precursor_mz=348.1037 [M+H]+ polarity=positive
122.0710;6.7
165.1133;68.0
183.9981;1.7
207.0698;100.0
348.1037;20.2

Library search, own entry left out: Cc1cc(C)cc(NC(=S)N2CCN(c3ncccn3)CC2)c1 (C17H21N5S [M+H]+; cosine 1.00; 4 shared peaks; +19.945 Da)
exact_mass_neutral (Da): 347.0971
What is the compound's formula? C16H18ClN5S
Lost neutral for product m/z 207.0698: C7H8ClN
Give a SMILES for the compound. Cc1cc(Cl)ccc1NC(=S)N1CCN(c2ncccn2)CC1
MS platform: Orbitrap ID-X
Which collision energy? NCE 15%
